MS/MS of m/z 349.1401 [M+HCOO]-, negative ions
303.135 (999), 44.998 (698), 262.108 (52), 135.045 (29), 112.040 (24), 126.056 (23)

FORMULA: C16H20N2O4
FRAGMENTS: 303.135 C16H19N2O4-; 262.108 C14H16NO4-
SMILES: C(NC(=O)Cc1c(C)noc1C)C1(O)CCCc2occc21
NAME: 2-(3,5-dimethyl-1,2-oxazol-4-yl)-N-[(4-hydroxy-4,5,6,7-tetrahydro-1-benzofuran-4-yl)methyl]acetamide
INSTRUMENT: Orbitrap ID-X
COLLISION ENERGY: 20% (normalized)
